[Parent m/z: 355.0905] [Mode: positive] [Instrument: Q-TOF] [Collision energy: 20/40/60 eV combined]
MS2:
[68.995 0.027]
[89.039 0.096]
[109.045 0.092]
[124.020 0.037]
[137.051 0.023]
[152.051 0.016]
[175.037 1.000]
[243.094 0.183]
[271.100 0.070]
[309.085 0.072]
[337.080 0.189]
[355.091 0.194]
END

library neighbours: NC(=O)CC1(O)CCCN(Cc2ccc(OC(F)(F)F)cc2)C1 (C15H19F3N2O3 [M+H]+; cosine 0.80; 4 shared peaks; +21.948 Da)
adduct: [M+H]+
neutral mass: 354.0827
formula: C16H13F3N2O4
fragments: 337.080 C16H12F3N2O3+; 309.085 C15H12F3N2O2+; 175.037 C8H6F3O+; 89.039 C7H5+
groups: carboxylic acid, amide, benzene ring, pyridine, trifluoromethyl
smiles: CN(Cc1ccc(OC(F)(F)F)cc1)C(=O)c1ccc(C(=O)O)nc1
